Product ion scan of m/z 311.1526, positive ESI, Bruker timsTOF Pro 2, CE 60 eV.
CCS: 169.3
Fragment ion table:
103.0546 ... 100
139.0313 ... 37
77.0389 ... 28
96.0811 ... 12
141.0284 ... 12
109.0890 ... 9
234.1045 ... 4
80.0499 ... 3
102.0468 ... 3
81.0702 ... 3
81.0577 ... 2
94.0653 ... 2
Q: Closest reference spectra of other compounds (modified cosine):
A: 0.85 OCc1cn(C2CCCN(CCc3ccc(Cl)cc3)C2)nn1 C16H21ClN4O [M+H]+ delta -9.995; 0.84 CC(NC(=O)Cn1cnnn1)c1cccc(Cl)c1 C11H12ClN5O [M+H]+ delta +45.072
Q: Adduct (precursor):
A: [M+H]+
Q: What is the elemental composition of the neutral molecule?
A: C16H23ClN2O2
Q: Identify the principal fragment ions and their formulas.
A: 139.0313 C8H8Cl+, 109.0890 C7H11N+, 103.0546 C8H7+, 96.0811 C6H10N+, 77.0389 C6H5+
Q: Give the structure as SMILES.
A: c1cc(Cl)cc(CCN2CCCC(O)(CC(=O)NC)C2)c1
